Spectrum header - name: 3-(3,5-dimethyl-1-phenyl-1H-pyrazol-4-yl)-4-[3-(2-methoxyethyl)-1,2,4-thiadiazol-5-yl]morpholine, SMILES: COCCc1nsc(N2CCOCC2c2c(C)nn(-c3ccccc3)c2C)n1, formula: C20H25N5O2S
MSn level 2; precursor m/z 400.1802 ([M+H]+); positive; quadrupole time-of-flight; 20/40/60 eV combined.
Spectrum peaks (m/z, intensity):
strong (>30%): 154.044 [C6H8N3S+] 173.108 [C11H13N2+] 186.070 [C7H12N3OS+] 215.118 [C13H15N2O+] 228.080 [C9H14N3O2S+] 400.181 [C20H26N5O2S+]
medium (5-30%): 101.017 [C3H5N2S+] 196.054 [C8H10N3OS+]
